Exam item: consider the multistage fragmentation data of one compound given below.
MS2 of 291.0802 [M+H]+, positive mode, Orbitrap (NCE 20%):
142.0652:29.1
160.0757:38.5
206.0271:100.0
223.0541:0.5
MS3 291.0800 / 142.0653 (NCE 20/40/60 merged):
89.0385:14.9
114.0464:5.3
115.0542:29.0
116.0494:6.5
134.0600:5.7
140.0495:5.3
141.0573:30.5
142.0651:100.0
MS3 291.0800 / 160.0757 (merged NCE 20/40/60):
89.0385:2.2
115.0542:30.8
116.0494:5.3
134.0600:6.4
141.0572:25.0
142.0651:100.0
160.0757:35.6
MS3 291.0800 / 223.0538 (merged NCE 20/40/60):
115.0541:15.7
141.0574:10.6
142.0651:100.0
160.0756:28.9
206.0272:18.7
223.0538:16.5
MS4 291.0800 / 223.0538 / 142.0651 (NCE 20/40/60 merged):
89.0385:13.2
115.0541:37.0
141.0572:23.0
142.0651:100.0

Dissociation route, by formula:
C14H15N2O3S+, minus C4H7NO3S gives C10H8N+
C14H15N2O3S+, minus C4H4O gives C10H11N2O2S+, minus H3NO2S gives C10H8N+
Formula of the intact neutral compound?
C14H14N2O3S
Which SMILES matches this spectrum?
O=C(NS(=O)(=O)Cc1cccc2cccnc12)C1CC1
